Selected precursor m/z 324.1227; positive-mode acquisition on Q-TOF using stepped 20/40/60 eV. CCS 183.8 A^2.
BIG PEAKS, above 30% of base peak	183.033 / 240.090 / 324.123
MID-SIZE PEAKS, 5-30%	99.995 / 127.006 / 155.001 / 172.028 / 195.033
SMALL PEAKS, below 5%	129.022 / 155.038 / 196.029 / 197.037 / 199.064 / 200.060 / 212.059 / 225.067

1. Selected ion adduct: [M+H]+
2. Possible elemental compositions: C14H18ClN5O2 (+1.6 ppm), C14H17F4NO3 (+3.0 ppm), C10H22N5O3PS (-8.3 ppm); 52 CHNOPSFCl formulas within 10 ppm
3. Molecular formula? C14H18ClN5O2
4. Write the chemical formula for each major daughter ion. 240.090 C11H15ClN3O+; 183.033 C8H8ClN2O+; 155.001 C6H4ClN2O+
5. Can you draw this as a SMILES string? CCNc1ncc(C(=O)NC(C)(C)c2noc(C)n2)cc1Cl
6. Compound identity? 5-chloro-6-(ethylamino)-N-[2-(5-methyl-1,2,4-oxadiazol-3-yl)propan-2-yl]pyridine-3-carboxamide
